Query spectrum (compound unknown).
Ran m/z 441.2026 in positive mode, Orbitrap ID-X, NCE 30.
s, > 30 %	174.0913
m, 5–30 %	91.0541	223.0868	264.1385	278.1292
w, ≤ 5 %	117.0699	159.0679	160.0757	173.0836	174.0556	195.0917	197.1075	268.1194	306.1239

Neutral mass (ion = [M+H]+): 441.2026 - 1.0073 = 440.1953 Da.
At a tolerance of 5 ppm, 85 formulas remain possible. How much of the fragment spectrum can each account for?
C20H25ClN10 +0.2 ppm, 99%
C24H28N2O6 +1.3 ppm, 100%
C25H24N6O2 -1.7 ppm, 100%
C16H26FN10O2P -2.0 ppm, 100%
Fragment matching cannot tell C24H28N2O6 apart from C25H24N6O2; the correct formula is C25H24N6O2 (-1.7 ppm, RDBE 17).
Assign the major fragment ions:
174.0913 C11H12NO+, loss of C14H13N5O
91.0541 C7H7+, loss of C18H18N6O2; benzyl/tropylium
Here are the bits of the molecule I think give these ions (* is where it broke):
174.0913 *CCc1c[nH]c2ccc(OC)cc12
91.0541 *Cc1ccccc1
With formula C25H24N6O2, the structure that explains the spectrum is COc1ccc2[nH]cc(CCNC(=O)c3nnn(Cc4ccccc4)c3-n3cccc3)c2c1.
